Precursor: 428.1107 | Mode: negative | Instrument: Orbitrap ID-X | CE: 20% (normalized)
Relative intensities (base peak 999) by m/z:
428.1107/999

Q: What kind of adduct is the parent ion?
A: [M-H]-
Q: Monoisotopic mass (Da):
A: 429.1181
Q: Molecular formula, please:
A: C21H23N3O3S2
Q: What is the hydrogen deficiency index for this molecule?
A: 12
